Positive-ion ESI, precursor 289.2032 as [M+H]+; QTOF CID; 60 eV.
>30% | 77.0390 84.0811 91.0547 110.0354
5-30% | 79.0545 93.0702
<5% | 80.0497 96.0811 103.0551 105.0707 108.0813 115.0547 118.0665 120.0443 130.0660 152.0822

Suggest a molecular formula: C16H24N4O
Which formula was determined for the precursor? C16H25N4O+
Exam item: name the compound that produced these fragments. 4-(2,3-dicyclopropylazetidine-1-carbonyl)-5-methyl-1-(propan-2-yl)-1H-1,2,3-triazole
Predicted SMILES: Cc1c(C(=O)N2CC(C3CC3)C2C2CC2)nnn1C(C)C
